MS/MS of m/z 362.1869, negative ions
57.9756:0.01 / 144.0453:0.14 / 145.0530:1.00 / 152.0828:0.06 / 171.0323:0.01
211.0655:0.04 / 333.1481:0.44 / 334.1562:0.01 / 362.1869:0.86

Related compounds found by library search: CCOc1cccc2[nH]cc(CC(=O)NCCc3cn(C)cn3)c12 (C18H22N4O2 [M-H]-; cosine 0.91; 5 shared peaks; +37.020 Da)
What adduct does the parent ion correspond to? [M-H]-
What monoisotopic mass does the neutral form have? 363.1947
What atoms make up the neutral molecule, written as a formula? C22H25N3O2
Formula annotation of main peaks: 333.1481 C20H19N3O2-; 145.0530 C9H7NO-; 144.0453 C9H6NO-
Which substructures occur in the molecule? amide, benzene ring, pyridine, indole
Give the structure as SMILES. CCOc1cccc2[nH]cc(CC(=O)NCC3(c4ccccn4)CCC3)c12
Which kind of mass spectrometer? Orbitrap ID-X, MSn scans merged into one pseudo-MS2
CE: NCE 20/30/40/60 merged
